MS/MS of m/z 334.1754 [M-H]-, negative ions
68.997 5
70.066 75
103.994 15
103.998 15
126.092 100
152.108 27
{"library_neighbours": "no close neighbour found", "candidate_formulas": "C15H24F3N3O2 (+1.8 ppm), C12H26ClN7O2 (-2.9 ppm), C17H31ClFNS (-6.9 ppm), C14H26FN3O5 (-8.9 ppm); 28 CHNOPSFCl formulas within 10 ppm", "formula": "C15H24F3N3O2", "fragments": "152.108 C9H14NO-, 126.092 C7H12NO-, 103.994 C3F2NO-, 70.066 C4H8N-", "rdbe": "4", "smiles": "O=C(CC1CCCC1)N1CCCN(C(=O)NCC(F)(F)F)CC1", "instrument": "Bruker timsTOF Pro 2", "collision_energy": "60 eV", "ccs": "176.0"}
